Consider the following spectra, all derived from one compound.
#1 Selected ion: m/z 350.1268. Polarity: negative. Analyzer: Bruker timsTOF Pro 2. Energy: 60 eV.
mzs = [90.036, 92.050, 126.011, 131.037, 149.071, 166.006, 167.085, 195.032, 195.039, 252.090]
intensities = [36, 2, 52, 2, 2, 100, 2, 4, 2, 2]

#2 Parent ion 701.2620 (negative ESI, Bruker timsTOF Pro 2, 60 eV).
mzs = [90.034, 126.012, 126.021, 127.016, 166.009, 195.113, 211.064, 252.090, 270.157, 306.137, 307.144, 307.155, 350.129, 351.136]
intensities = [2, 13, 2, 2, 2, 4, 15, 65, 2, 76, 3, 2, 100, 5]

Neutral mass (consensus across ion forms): 351.1341 from 350.1268 as [M-H]-; 351.1346 from 701.2620 as [2M-H]-
- What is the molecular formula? C17H22ClN3O3
- For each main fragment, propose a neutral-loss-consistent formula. from the [M-H]- precursor, 195.032 C9H8ClN2O-; 166.006 C8H5ClNO-; 126.011 C6H5ClN-; 90.036 C6H4N-
- SMILES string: O=C(CN1CCN(C(C(=O)O)C2CC2)CC1)Nc1ccccc1Cl
